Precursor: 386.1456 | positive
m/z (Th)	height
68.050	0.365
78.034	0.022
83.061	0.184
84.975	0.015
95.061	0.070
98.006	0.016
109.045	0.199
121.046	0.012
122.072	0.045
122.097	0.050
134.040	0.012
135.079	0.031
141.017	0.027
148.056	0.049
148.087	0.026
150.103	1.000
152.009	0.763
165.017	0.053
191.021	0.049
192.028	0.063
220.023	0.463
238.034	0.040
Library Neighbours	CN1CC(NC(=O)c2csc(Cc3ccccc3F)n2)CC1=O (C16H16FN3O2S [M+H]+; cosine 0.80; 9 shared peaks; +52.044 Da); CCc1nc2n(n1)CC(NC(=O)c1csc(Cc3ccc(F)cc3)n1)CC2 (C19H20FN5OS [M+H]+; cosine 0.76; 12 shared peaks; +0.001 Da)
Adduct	[M+H]+
Formula	C19H20FN5OS
Groups	amide; benzene ring; thiazole; aryl fluoride
Smiles	CCc1nc2n(n1)CCCC2NC(=O)c1csc(Cc2cccc(F)c2)n1
Instrument	Bruker timsTOF Pro 2
Collision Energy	60 eV
Ccs	196.8
